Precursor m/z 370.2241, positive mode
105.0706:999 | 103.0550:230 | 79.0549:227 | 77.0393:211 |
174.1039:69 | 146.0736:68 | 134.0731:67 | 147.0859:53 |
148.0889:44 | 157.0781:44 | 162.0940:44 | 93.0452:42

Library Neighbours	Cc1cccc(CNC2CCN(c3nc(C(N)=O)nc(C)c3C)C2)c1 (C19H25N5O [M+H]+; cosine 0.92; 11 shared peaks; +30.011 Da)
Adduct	[M+H]+
Neutral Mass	369.2165
Formula	C20H27N5O2
Fragments	174.1039 C10H12N3+; 105.0706 C8H9+; 103.0550 C8H7+; 79.0549 C6H7+; 77.0393 C6H5+
Diagnostic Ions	77.0393 = phenyl
Smiles	COCc1cccc(CNC2CCN(c3nc(C(N)=O)nc(C)c3C)C2)c1
Instrument	Bruker timsTOF Pro 2
Collision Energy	60 eV
Ccs	190.9
